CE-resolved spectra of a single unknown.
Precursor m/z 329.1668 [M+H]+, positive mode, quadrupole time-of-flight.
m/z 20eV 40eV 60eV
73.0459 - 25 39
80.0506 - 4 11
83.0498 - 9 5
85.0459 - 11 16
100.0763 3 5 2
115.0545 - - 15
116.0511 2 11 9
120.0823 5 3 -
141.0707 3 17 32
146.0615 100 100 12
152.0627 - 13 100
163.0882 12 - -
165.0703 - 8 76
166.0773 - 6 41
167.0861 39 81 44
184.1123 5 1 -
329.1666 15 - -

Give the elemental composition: C19H21FN2O2. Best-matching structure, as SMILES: O=C(NC1CC1c1ccc2ccccc2c1)N1CCC(F)(CO)C1.
